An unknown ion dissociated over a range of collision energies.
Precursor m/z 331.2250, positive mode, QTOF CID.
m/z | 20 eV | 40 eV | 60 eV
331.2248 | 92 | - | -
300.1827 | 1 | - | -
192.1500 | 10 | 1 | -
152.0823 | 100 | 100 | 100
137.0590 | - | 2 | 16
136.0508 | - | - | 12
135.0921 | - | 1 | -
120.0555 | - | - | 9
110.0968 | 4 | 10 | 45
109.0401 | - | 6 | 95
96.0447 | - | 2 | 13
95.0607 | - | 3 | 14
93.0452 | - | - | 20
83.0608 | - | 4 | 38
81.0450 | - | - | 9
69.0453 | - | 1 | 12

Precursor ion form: [M+H]+. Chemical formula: C17H26N6O. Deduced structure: COc1ccnc(N(C)CC2CCCN(C)C2c2ccnn2C)n1.
